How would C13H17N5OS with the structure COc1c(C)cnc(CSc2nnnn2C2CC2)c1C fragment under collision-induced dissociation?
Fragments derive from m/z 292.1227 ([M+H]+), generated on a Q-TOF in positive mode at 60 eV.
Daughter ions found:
(77.039, 100)
(79.055, 32)
(93.058, 18) (C6H7N+)
(106.066, 37) (C7H8N+)
(120.081, 16) (C8H10N+)
(121.053, 17)
(136.076, 16) (C8H10NO+)
(166.033, 36) (C8H8NOS+)
CCS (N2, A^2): 167.4
